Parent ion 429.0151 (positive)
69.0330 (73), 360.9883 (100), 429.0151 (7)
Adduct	[M+H]+
Neutral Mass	428.0077
Formula	C17H12Cl2F2N4OS
Name	BMS-3
Smiles	O=C(Nc1ncc(-c2cc(C(F)F)nn2-c2c(Cl)cccc2Cl)s1)C1CC1
Instrument	Orbitrap ID-X
Collision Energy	NCE 30%
